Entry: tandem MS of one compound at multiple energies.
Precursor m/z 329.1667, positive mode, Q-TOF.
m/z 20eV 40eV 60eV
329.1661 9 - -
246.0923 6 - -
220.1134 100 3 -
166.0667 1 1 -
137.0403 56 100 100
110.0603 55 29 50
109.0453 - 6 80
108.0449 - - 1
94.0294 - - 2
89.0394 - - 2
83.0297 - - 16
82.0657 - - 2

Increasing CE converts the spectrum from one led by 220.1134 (C13H15FNO+) to one led by 137.0403 (C8H6FO+).
ADDUCT: [M+H]+
FRAGMENTS: 220.1134 C13H15FNO+; 137.0403 C8H6FO+; 110.0603 C6H8NO+; 109.0453 C7H6F+
FORMULA: C19H21FN2O2
SMILES: n1ccc(OC2CCN(C(=O)c3cc(C)ccc3F)CC2)c(C)c1
NAME: 4-{[1-(2-fluoro-5-methylbenzoyl)piperidin-4-yl]oxy}-3-methylpyridine
